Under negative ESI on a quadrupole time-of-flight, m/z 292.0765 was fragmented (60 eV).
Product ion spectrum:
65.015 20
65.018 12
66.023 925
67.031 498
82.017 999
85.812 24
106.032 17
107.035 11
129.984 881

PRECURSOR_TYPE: [M-H]-. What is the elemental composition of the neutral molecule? C13H15N3O3S. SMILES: O=S(=O)(Nc1ccccc1OCC1CC1)c1cn[nH]c1.
